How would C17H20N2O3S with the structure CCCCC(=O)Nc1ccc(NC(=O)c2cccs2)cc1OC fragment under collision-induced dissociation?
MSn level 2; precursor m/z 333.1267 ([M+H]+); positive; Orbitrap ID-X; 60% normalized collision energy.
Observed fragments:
41.0384 3 [C3H5+], 57.0696 28 [C4H9+], 85.0102 3 [C4H5S+], 108.0440 4, 110.9895 100 [C5H3OS+], 123.0550 5, 125.0468 8, 137.0706 49 [C7H9N2O+], 138.0784 2 [C7H10N2O+], 234.0459 22 [C11H10N2O2S+], 249.0694 6 [C12H13N2O2S+]
